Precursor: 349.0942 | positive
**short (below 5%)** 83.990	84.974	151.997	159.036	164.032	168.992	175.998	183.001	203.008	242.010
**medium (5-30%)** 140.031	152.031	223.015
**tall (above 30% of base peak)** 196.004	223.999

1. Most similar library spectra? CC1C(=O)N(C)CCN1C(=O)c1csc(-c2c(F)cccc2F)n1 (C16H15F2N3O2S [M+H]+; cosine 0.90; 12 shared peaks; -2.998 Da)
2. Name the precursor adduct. [M+H]+
3. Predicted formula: C16H14F2N4OS
4. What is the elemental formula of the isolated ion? C16H15F2N4OS+
5. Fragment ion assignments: 223.999 C10H4F2NOS+, 223.015 C10H5F2N2S+, 196.004 C9H4F2NS+
6. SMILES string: O=C(NCCCn1ccnc1)c1csc(-c2c(F)cccc2F)n1
7. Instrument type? Bruker timsTOF Pro 2
8. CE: 60 eV
9. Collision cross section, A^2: 183.5
